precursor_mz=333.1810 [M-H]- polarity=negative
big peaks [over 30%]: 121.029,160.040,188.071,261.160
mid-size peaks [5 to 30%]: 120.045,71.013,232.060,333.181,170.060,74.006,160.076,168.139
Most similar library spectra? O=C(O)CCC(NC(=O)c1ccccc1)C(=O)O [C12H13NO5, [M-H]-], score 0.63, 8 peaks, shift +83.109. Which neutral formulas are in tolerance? C13H26F4N2O3 (+1.0 ppm), C19H27FN2S (+1.1 ppm), C11H23FN8O3 (+1.7 ppm), C9H25F3N8S (+2.3 ppm), C18H26N2O4 (-2.9 ppm); 13 CHNOPSFCl formulas within 5 ppm. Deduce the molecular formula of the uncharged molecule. C18H26N2O4. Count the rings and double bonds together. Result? 7. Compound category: Organic acids and derivatives > Carboxylic acids and derivatives > Amino acids, peptides, and analogues. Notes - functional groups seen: carboxylic acid, amide, benzene ring. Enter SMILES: N(C(=O)c1ccccc1)C(CCC(=O)O)C(=O)N(CCC)CCC. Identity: proglumide. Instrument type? Orbitrap ID-X. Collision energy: 30% (normalized).
